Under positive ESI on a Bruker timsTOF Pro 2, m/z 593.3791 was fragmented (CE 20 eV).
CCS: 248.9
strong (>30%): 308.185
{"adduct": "[2M+Na]+", "formula": "C16H23N5"}
